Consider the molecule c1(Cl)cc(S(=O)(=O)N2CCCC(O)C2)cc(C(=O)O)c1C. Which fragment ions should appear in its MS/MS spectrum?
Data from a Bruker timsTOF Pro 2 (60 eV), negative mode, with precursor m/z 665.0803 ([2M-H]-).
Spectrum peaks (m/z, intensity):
mz	Abund [%]	label
141.012	100	C7H6ClO-
188.978	65	C7H6ClO2S-
288.047	16	C12H15ClNO3S-
332.036	3	C13H15ClNO5S-
